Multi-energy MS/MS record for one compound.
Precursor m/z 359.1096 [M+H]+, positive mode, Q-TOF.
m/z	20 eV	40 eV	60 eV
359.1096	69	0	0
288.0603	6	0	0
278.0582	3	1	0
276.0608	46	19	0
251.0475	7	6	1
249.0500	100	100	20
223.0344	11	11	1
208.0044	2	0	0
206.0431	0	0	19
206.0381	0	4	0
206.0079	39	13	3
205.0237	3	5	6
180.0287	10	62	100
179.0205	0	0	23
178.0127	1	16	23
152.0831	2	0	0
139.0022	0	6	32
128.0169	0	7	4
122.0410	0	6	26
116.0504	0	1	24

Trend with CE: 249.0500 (C12H10FN2OS+) dominant early, 180.0287 (C9H7FNS+) dominant late.
1. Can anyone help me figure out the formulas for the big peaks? 249.0500 C12H10FN2OS+, 223.0344 C10H8FN2OS+, 206.0079 C10H5FNOS+, 180.0287 C9H7FNS+, 179.0205 C9H6FNS+, 178.0127 C9H5FNS+
2. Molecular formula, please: C16H15FN6OS
3. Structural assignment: CC(NC(=O)c1cnc(-c2ccccc2F)s1)c1nnnn1C1CC1
